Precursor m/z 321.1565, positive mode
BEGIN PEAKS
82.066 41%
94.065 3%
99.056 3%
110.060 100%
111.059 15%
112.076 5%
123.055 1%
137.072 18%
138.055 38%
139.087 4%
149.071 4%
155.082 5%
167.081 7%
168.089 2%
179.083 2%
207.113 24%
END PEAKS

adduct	[M+H]+
neutral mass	320.1485
formula	C15H20N4O4
precursor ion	C15H21N4O4+
groups	amide; pyrazole
name	2-ethyl-4-methyl-N-[(3S,4S)-4-[(1-methyl-1H-pyrazol-4-yl)oxy]oxolan-3-yl]-1,3-oxazole-5-carboxamide
smiles	n1c(CC)oc(C(=O)NC2COCC2Oc2cnn(C)c2)c1C
instrument	Bruker timsTOF Pro 2
collision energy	40 eV
ccs	176.4
